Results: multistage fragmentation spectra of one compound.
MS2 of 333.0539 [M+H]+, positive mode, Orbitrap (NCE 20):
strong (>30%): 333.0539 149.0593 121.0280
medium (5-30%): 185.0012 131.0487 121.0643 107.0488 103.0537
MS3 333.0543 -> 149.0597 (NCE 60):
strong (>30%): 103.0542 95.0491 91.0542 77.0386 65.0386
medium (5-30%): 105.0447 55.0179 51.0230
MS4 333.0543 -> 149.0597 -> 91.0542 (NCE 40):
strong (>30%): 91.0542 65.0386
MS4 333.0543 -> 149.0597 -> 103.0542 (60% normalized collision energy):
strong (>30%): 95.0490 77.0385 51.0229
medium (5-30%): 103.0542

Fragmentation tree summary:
C15H13N2O5S+ -(C6H4N2O3S)-> C9H9O2+ -(C2H2O2)-> C7H7+
C15H13N2O5S+ -(C6H4N2O3S)-> C9H9O2+ -(CH2O2)-> C8H7+
Neutral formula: C15H12N2O5S. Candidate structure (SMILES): O=c1c2sccc2n(CC2COc3ccccc3O2)c(=O)n1O.
